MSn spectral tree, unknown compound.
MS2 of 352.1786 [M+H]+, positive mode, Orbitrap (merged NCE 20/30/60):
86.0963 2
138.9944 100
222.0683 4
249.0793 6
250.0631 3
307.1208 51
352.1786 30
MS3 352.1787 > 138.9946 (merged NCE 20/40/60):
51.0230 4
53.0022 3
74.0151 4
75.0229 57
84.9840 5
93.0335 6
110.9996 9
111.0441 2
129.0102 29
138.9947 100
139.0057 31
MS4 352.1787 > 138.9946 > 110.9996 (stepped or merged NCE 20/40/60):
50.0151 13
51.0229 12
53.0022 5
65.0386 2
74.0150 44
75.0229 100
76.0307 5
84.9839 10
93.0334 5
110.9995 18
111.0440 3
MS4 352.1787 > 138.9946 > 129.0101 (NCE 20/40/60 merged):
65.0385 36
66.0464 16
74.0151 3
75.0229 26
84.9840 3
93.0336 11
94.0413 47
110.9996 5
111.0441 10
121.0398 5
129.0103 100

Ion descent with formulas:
C18H27ClN3O2+ -(C11H23N3O)-> C7H4ClO+ -(CO)-> C6H4Cl+
Q: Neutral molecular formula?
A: C18H26ClN3O2
Q: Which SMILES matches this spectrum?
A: CN(C)CCCNC(=O)C1CCN(C(=O)c2ccccc2Cl)CC1
